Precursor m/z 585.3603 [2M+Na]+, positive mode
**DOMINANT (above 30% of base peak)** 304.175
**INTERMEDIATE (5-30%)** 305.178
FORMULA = C13H23N5O2
INSTRUMENT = Bruker timsTOF Pro 2
COLLISION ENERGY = 20 eV
CCS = 234.8
